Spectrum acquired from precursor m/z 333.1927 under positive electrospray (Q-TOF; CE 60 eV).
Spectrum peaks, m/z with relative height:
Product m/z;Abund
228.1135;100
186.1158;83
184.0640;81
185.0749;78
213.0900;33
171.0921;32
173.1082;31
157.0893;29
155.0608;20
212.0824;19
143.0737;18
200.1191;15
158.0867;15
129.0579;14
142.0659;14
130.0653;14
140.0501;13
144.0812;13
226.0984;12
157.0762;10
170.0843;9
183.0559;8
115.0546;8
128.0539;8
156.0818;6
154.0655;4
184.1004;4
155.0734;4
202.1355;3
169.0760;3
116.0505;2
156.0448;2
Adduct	[M+H]+
Formula	C17H24N4O3
Smiles	CN(C)c1cc(CNC(=O)NC(C)(CO)CO)c2ccccc2n1
